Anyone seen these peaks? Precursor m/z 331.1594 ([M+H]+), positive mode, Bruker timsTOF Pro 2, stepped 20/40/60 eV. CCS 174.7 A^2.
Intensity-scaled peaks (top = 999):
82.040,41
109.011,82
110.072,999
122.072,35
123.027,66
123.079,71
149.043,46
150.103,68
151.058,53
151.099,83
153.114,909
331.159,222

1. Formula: C17H22N4OS
2. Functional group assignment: amide, thioether, benzene ring
3. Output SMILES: CCC(Sc1ccccc1)C(=O)N(C)Cc1nnc2n1CCC2
